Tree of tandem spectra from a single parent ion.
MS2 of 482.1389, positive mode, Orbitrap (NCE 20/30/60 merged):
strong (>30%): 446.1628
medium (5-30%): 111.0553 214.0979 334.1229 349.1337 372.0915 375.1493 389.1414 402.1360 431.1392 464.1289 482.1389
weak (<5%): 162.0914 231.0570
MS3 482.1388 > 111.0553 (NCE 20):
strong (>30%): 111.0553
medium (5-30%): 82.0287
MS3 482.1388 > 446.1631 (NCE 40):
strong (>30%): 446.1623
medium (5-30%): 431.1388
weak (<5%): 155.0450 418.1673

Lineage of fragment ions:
C24H22ClFN5O3+ -(C19H15ClFN3O2)-> C5H7N2O+
C24H22ClFN5O3+ -(ClH)-> C24H21FN5O3+
Q: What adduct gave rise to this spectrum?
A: [M+H]+
Q: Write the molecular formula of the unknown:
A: C24H21ClFN5O3
Q: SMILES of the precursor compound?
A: COc1ccc(C(O)c2cc(-c3ncnc4cc(N5CCOCC5)ccc34)c(F)cc2Cl)nn1
Q: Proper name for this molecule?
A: nedisertib
